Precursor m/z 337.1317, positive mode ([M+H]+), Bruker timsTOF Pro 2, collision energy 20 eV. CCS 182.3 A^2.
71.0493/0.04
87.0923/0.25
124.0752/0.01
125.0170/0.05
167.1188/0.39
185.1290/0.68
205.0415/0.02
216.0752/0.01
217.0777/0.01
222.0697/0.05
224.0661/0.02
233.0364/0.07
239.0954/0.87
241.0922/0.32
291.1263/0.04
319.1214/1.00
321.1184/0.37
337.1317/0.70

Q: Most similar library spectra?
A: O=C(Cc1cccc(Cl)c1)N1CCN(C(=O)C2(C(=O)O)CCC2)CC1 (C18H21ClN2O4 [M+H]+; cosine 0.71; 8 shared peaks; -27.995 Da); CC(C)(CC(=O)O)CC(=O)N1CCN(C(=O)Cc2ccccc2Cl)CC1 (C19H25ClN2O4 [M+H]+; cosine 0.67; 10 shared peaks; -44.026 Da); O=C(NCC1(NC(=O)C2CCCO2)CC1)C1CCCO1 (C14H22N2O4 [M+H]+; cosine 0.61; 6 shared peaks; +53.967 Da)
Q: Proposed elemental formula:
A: C17H21ClN2O3
Q: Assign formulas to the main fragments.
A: 319.1214 C17H20ClN2O2+, 239.0954 C12H16ClN2O+, 185.1290 C9H17N2O2+
Q: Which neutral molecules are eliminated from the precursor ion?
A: H2O (water) to 319.1214
Q: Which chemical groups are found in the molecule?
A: amide; alcohol; benzene ring; piperazine; aryl chloride
Q: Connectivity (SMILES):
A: c1(Cl)ccc(CC(=O)N2CCN(C(=O)C3(O)CCC3)CC2)cc1
